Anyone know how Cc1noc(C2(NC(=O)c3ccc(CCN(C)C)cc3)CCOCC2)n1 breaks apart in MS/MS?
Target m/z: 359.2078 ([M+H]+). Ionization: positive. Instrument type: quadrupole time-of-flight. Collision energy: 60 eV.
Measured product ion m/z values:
tall [>30%]	77.039 [C6H5+], 103.055 [C8H7+], 131.050 [C9H7O+]
medium [5-30%]	80.050 [C5H6N+], 81.034 [C5H5O+], 105.070 [C8H9+], 109.029 [C6H5O2+], 130.066 [C9H8N+], 137.071 [C7H9N2O+]
short [<5%]	79.054 [C6H7+], 83.024 [C3H3N2O+], 91.055 [C7H7+], 94.053 [C5H6N2+], 96.045 [C5H6NO+], 102.047 [C8H6+], 109.077 [C6H9N2+], 129.070 [C10H9+], 149.120 [C10H15N+], 165.067 [C8H9N2O2+]
CCS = 183.7
